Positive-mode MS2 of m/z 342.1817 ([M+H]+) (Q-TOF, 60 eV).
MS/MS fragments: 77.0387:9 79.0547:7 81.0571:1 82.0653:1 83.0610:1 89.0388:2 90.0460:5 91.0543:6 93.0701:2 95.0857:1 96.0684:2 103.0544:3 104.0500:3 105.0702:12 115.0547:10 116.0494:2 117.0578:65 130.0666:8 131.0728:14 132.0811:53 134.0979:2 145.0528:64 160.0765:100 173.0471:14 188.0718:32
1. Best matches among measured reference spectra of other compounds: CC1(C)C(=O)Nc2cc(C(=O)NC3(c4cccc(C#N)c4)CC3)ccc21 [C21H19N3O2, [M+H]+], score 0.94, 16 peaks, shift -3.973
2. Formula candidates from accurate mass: C19H23N3O3 (+1.4 ppm), C17H28NO4P (-3.4 ppm), C13H24N7O2P (+4.4 ppm), C17H20FN7 (-5.9 ppm), C15H29ClFNO4 (-7.3 ppm); 43 CHNOPSFCl formulas within 10 ppm
3. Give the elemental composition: C19H23N3O3
4. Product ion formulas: 160.0765 C10H10NO+; 145.0528 C9H7NO+; 117.0578 C8H7N+
5. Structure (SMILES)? CC1(C)C(=O)Nc2cc(C(=O)NC3CCC(=O)NC3C3CC3)ccc21
